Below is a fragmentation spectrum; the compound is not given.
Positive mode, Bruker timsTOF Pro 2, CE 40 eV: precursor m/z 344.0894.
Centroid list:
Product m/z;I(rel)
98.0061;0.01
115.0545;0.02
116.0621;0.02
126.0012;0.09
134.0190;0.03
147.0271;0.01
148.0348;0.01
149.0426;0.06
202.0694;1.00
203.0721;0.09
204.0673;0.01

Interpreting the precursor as [M+H]+ gives M = 344.0894 - 1.0073, i.e. 343.0821 Da.
Mass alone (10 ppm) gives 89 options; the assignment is C17H17N3OS2, error +2.4 ppm, RDBE 11.
Candidate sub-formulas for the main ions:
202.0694 C12H12NS+, loss of C5H6N2OS
126.0012 C5H4NOS+, loss of C12H14N2S
Fragment-to-structure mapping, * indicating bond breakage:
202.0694 *CCc1nc(-c2ccccc2)c(C)s1
126.0012 *C(=O)c1scnc1C
The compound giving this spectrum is 4-methyl-N-[2-(5-methyl-4-phenyl-1,3-thiazol-2-yl)ethyl]-1,3-thiazole-5-carboxamide, C17H17N3OS2, SMILES Cc1ncsc1C(=O)NCCc1nc(-c2ccccc2)c(C)s1.
